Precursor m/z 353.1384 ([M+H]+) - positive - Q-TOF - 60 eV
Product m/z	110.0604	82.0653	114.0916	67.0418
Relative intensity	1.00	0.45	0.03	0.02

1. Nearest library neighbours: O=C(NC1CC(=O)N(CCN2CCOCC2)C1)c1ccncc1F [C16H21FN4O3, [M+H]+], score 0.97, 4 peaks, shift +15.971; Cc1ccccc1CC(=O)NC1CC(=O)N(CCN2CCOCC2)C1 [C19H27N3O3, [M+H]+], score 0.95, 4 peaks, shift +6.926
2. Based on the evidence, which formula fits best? C16H21ClN4O3
3. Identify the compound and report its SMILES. O=C(NC1CC(=O)N(CCN2CCOCC2)C1)c1ccc(Cl)cn1
